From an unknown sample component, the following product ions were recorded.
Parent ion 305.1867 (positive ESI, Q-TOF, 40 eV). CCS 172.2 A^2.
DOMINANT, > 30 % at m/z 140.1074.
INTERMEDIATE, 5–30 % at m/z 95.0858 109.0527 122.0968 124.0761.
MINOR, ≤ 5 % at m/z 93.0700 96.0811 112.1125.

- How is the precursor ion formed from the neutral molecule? [M+H]+
- Major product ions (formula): 140.1074 C8H14NO+, 124.0761 C7H10NO+, 122.0968 C8H12N+
- Molecular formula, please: C17H24N2O3
- What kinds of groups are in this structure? amide; methoxy; benzene ring; piperidine
- What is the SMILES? COc1ccccc1NC(=O)CCC1CCN(C(C)=O)CC1
- Compound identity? 3-(1-acetylpiperidin-4-yl)-N-(2-methoxyphenyl)propanamide
